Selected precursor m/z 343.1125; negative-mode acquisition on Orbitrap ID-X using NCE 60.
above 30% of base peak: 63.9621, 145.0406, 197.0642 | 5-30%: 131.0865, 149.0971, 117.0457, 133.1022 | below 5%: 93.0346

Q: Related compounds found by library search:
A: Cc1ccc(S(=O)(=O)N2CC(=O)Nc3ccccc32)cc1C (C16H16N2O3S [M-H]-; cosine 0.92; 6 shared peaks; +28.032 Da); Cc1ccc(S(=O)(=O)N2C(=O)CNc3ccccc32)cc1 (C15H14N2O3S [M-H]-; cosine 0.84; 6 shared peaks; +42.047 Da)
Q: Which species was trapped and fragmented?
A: [M-H]-
Q: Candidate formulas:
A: C10H22ClFN6O2S (+0.1 ppm), C18H20N2O3S (+0.9 ppm), C16H22FO5P (+2.6 ppm), C12H21N6O2PS (+3.9 ppm), C11H14F6N6 (+4.0 ppm); 41 CHNOPSFCl formulas within 5 ppm
Q: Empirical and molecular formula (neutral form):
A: C18H20N2O3S
Q: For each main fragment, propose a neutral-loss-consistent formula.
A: 197.0642 C10H13O2S-, 145.0406 C8H5N2O-, 133.1022 C10H13-, 131.0865 C10H11-, 117.0457 C7H5N2-, 63.9621 O2S-
Q: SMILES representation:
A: CCC(C)c1ccc(S(=O)(=O)N2CC(=O)Nc3ccccc32)cc1
